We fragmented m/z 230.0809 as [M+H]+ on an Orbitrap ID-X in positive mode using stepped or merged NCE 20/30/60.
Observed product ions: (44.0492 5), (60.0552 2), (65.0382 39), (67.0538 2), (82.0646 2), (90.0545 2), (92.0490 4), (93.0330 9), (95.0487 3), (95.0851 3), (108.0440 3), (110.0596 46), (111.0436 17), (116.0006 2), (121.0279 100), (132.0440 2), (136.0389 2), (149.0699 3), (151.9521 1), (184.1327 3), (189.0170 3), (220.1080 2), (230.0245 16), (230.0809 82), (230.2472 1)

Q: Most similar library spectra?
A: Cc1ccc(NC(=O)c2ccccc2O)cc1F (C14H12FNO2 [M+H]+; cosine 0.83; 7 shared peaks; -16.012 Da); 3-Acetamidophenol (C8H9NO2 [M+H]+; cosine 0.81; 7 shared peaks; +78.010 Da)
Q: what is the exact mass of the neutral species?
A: 229.0739
Q: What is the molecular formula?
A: C13H11NO3
Q: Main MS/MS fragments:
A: 121.0279 C7H5O2+; 110.0596 C6H8NO+; 93.0330 C6H5O+; 92.0490 C6H6N+; 65.0382 C5H5+
Q: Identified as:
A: osalmid
Q: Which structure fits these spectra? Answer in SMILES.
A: O=C(Nc1ccc(O)cc1)c1ccccc1O
